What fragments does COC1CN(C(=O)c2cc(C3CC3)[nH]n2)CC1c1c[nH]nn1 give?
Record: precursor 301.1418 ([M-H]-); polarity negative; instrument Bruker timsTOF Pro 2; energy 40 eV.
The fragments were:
above 30% of base peak: 135.068, 167.093, 107.061
5-30%: 108.057, 150.067, 200.083, 133.040
below 5%: 223.098, 118.041, 227.092, 123.043
